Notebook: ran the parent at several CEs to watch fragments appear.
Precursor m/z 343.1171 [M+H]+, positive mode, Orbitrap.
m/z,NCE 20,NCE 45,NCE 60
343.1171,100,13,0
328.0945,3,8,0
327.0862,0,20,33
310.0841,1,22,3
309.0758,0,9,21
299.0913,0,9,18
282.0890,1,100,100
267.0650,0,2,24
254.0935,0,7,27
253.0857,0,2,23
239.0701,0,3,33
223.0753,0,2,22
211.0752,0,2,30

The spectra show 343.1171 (C19H19O6+) as the strongest signal at low energy, with 282.0890 (C17H14O4+) taking its place at high energy.
{"fragments": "327.0862 C18H15O6+, 310.0841 C18H14O5+, 309.0758 C18H13O5+, 299.0913 C17H15O5+, 282.0890 C17H14O4+, 267.0650 C16H11O4+, 254.0935 C16H14O3+, 253.0857 C16H13O3+", "formula": "C19H18O6", "np_class": "Shikimates and Phenylpropanoids; Flavonoids", "name": "Tetramethylkaempferol", "smiles": "COc1ccc(-c2oc3cc(OC)cc(OC)c3c(=O)c2OC)cc1"}
